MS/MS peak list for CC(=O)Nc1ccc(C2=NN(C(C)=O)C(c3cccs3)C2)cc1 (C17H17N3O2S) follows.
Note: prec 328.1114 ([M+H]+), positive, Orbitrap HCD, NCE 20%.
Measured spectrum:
- High [>30%]: 178.086; 202.097 [C11H12N3O+]
- Mid [5-30%]: 135.044; 286.101 [C15H16N3OS+]; 328.111 [C17H18N3O2S+]
